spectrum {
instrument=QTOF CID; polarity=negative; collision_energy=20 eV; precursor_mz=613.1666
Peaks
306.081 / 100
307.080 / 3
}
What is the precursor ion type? [2M-H]-
Neutral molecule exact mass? 307.0878
Which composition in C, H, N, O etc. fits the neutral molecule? C15H17NO4S
What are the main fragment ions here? 306.081 C15H16NO4S-
Can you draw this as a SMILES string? Cc1ccc2cc(S(=O)(=O)N(C)C(C)C(=O)O)ccc2c1
